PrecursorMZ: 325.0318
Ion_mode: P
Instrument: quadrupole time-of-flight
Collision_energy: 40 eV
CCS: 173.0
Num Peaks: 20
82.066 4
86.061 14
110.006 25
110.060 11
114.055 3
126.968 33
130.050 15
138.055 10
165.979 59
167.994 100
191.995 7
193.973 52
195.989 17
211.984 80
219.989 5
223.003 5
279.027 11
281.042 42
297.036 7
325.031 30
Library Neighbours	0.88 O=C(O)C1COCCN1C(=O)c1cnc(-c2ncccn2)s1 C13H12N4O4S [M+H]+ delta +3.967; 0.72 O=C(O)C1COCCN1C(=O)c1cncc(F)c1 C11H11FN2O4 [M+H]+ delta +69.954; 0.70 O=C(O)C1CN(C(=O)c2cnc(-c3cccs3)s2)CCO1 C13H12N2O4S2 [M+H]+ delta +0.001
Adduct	[M+H]+
Formula	C13H12N2O4S2
Fragments	281.042 C12H13N2O2S2+, 279.027 C12H11N2O2S2+, 195.989 C8H6NOS2+, 193.973 C8H4NOS2+, 167.994 C7H6NS2+, 165.979 C7H4NS2+, 130.050 C5H8NO3+, 86.061 C4H8NO+
Smiles	O=C(O)C1COCCN1C(=O)c1cnc(-c2cccs2)s1
